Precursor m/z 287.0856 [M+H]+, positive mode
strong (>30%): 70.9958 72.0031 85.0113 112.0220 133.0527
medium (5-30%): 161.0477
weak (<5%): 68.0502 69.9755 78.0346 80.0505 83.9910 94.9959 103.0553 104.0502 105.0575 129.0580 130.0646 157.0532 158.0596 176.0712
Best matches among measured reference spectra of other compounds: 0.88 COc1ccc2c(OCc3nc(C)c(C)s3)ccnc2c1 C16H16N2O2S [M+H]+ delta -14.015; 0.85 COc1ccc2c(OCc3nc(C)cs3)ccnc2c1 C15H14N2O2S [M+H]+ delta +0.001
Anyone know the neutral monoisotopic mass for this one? 286.0776
So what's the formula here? C15H14N2O2S
Fragment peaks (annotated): 161.0477 C9H7NO2+; 133.0527 C8H7NO+; 112.0220 C5H6NS+
Functional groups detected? methoxy; benzene ring; pyridine; thiazole
SMILES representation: COc1ccc2c(OCc3ncc(C)s3)ccnc2c1
MS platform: Bruker timsTOF Pro 2
CE: 60 eV
CCS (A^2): 162.8
